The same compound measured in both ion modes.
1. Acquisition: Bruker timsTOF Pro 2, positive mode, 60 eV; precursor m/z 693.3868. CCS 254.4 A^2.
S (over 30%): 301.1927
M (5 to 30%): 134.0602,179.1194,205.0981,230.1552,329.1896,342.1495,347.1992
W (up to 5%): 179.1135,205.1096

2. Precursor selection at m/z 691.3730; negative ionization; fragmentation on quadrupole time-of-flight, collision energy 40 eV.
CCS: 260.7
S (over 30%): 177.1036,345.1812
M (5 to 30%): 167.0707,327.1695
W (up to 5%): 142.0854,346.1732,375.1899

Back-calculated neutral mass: 346.1898 from 693.3868 as [2M+H]+; 346.1901 from 691.3730 as [2M-H]-.
- Elemental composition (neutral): C19H26N2O4
- Annotated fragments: from the [2M+H]+ precursor, 301.1927 C18H25N2O2+; 230.1552 C15H20NO+; 205.0981 C11H13N2O2+; 179.1194 C10H15N2O+; 134.0602 C8H8NO+
- In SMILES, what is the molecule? CCNC(=O)c1ccc(NC(=O)CC2(C(=O)O)CCCCC2)c(C)c1
